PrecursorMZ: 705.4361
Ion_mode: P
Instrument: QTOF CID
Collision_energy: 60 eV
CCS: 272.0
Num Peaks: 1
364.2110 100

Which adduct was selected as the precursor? [2M+Na]+
Top-ranked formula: C19H27N5O
